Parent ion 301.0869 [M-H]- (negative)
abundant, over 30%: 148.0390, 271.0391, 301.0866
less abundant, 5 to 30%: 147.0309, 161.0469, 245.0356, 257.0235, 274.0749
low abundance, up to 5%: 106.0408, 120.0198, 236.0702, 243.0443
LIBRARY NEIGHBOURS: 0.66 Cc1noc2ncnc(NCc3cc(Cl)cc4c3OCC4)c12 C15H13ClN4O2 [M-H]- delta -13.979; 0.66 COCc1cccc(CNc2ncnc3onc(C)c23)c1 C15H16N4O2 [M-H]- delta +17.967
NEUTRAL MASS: 302.0934
CANDIDATE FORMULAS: C12H24ClFOS2 (+0.2 ppm), C20H14O3 (-0.4 ppm), C15H15ClN4O (+2.4 ppm); 57 CHNOPSFCl formulas within 10 ppm
FORMULA: C15H15ClN4O
GROUPS: benzene ring; pyrimidine; aryl chloride
SMILES: CCC(Nc1ncnc2onc(C)c12)c1ccc(Cl)cc1
INSTRUMENT: Bruker timsTOF Pro 2
COLLISION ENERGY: stepped 20/40/60 eV
CCS: 171.1
